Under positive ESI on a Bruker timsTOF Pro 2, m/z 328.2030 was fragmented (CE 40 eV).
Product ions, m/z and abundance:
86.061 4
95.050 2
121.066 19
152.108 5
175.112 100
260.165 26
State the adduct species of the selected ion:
[M+H]+
What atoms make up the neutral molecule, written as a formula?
C19H25N3O2
Any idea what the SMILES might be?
COc1ccc(C2(C(=O)NCCCn3ccnc3)CCCC2)cc1
